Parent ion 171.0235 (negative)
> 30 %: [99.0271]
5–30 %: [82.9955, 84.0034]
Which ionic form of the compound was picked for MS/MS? [M-H]-. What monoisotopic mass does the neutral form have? 172.0306. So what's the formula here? C6H8N2O2S. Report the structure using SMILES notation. c1(C(C)C)nnsc1C(=O)O. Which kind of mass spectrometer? Orbitrap ID-X. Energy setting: NCE 15/20/60 merged.
